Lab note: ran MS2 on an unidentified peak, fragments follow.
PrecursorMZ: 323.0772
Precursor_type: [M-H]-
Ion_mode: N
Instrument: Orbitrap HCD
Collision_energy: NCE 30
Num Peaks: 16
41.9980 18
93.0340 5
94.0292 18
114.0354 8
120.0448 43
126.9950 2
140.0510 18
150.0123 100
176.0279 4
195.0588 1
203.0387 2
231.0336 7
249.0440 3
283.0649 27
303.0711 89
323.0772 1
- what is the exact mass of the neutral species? 324.0856
- Exercise: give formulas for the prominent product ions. 303.0711 C14H12FN4OS-; 283.0649 C14H11N4OS-; 231.0336 C10H7N4OS-; 150.0123 C6H4N3S-; 120.0448 C7H6NO-; 94.0292 C5H4NO-; 93.0340 C6H5O-; 41.9980 CNO-
- Assigned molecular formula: C14H14F2N4OS
- Please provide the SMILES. O=C(NC1CN(c2ncnc3ccsc23)C1)C1CC(F)(F)C1
